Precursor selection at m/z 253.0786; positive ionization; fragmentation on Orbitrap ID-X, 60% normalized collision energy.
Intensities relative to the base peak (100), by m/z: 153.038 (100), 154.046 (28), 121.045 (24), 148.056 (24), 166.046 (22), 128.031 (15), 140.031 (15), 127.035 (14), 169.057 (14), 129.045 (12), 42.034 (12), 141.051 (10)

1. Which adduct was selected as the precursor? [M+H]+
2. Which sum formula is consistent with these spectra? C12H10F2N2O2
3. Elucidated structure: Cc1nn(-c2ccc(F)cc2F)c(C)c1C(=O)O
